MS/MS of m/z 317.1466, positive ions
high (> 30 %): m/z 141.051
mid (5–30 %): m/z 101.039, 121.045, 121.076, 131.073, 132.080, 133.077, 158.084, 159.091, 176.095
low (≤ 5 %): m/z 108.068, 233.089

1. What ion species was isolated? [M+H]+
2. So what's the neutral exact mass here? 316.1387
3. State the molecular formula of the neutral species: C18H18F2N2O
4. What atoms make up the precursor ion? C18H19F2N2O+
5. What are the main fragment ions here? 159.091 C10H11N2+, 141.051 C8H7F2+, 121.045 C8H6F+
6. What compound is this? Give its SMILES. CC(Nc1ccc2c(c1)CCCC(=O)N2)c1ccc(F)cc1F
7. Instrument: Bruker timsTOF Pro 2
8. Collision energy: 40 eV
9. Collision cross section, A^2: 180.2
